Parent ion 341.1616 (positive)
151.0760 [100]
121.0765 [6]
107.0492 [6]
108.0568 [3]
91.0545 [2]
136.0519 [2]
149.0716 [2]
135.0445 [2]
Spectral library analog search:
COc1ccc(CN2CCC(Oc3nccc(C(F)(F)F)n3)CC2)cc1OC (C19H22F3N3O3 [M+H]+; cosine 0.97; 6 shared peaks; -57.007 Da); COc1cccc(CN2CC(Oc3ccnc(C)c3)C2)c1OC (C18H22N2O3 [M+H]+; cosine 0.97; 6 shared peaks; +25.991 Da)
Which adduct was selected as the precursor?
[M+H]+
Molecular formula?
C18H20N4O3
Assigned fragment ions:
151.0760 C9H11O2+; 121.0765 C7H9N2+; 107.0492 C7H7O+
Which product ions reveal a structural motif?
107.0492 = hydroxybenzyl, 91.0545 = benzyl/tropylium
Output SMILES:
COc1ccc(Cc2noc(C3CCn4ccnc4C3)n2)cc1OC
Assigned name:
3-[(3,4-dimethoxyphenyl)methyl]-5-{5H,6H,7H,8H-imidazo[1,2-a]pyridin-7-yl}-1,2,4-oxadiazole
Which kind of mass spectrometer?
Bruker timsTOF Pro 2
Which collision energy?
40 eV
CCS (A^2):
171.8
